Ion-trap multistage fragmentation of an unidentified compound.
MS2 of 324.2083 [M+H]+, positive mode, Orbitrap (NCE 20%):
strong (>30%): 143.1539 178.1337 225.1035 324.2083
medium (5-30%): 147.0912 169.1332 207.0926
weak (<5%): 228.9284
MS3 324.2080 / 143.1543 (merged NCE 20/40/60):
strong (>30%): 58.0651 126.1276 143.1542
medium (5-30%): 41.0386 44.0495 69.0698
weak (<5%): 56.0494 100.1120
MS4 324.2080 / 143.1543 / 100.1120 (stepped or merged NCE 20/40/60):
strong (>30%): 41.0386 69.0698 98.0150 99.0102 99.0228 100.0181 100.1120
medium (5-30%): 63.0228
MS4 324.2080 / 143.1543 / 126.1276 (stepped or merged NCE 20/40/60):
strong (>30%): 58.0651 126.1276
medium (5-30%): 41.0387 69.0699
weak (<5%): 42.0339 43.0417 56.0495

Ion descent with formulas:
C17H27FN3O2+, minus C9H8FNO2 gives C8H19N2+, minus C2H5N gives C6H14N+
C17H27FN3O2+, minus C9H8FNO2 gives C8H19N2+, minus H3N gives C8H16N+
Which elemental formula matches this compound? C17H26FN3O2. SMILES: CN(CCNC(=O)NCC(O)c1cccc(F)c1)C1CCCC1.
